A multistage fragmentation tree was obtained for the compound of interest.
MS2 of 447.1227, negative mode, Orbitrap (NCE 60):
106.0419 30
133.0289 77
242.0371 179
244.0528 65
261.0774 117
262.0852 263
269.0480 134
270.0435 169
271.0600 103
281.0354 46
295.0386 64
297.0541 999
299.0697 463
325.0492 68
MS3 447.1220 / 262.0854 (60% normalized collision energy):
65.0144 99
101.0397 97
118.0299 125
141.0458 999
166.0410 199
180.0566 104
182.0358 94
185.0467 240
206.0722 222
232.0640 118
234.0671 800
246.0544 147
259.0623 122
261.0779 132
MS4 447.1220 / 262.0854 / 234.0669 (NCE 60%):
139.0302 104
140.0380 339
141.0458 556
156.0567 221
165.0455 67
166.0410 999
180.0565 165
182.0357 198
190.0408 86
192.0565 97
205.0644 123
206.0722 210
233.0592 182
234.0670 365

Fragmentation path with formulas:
C24H20ClN4O3-, minus C9H10ClO2 gives C15H10N4O-, minus CH2N gives C14H8N3O-
- What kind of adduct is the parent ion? [M-H]-
- Composition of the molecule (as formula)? C24H21ClN4O3
- SMILES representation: c12nc3cc(-c4ccccc4Cl)[nH]n3c(=O)c1CCN(C(=O)Cc1ccccc1OC)C2
